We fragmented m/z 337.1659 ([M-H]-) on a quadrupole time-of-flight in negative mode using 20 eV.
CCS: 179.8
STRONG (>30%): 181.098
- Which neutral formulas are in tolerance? C12H19FN10O (+1.3 ppm), C16H28F2O3S (+1.3 ppm), C19H22N4O2 (-3.3 ppm), C12H24F2N6OS (+9.3 ppm); 36 CHNOPSFCl formulas within 10 ppm
- Neutral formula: C19H22N4O2
- Fragment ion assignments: 181.098 C9H13N2O2-
- Structure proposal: Cc1nn(C)c(C)c1CCC(=O)OCc1ccc(-c2c[nH]cn2)cc1
